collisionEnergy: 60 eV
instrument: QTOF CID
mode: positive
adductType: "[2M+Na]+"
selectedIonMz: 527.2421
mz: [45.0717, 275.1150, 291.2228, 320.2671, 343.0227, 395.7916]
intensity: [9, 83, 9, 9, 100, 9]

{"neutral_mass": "252.1263", "formula": "C16H16N2O", "groups": "amide, benzene ring, pyridine", "smiles": "O=C(c1ccccn1)N1CCCCc2ccccc21"}
